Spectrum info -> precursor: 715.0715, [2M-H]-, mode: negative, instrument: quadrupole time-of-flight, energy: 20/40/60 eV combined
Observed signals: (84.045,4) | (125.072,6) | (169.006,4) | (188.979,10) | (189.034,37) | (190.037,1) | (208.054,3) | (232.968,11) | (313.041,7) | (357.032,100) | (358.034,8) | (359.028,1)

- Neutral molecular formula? C14H15ClN2O5S
- What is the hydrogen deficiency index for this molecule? 8
- Key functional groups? carboxylic acid, sulfonamide, benzene ring, aryl chloride
- Inferred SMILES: CCc1onc(C)c1NS(=O)(=O)c1cc(Cl)cc(C(=O)O)c1C
